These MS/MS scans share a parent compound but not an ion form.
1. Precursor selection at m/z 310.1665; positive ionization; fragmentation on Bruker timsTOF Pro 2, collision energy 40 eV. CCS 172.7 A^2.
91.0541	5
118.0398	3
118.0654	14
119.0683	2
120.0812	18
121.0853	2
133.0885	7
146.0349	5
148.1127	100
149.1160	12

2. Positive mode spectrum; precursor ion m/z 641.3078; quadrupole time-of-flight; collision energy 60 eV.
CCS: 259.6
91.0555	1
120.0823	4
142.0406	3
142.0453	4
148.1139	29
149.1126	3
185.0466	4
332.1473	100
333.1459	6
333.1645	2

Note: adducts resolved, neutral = 309.1592 from 310.1665 as [M+H]+; 309.1593 from 641.3078 as [2M+Na]+.
{"formula": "C17H19N5O", "fragments": "from the [2M+Na]+ precursor, 332.1473 C17H19N5NaO+; 148.1139 C10H14N+; 120.0823 C8H10N+", "smiles": "CCN(C)c1ccccc1CNC(=O)c1nccn2ccnc12"}
